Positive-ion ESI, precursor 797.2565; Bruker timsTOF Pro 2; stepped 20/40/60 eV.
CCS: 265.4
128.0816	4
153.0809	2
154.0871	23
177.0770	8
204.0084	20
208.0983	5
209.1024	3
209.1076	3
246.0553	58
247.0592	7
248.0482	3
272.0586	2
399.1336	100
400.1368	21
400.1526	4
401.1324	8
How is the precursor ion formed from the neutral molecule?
[2M+H]+
Neutral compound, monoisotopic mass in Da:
398.1260
So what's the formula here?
C16H22N4O6S
Assign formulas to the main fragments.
399.1336 C16H23N4O6S+, 128.0816 C5H10N3O+
SMILES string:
c1c(NC(=O)C(C)S(=O)(=O)c2nnc(O)n2CCC)ccc(OC)c1OC
